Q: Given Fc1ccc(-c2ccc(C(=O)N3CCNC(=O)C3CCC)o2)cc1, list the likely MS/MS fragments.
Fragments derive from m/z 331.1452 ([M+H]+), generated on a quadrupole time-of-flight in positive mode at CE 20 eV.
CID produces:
mass_to_charge: [189.035,232.077,303.151,331.146]
i: [12,100,64,14]
CCS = 181.0
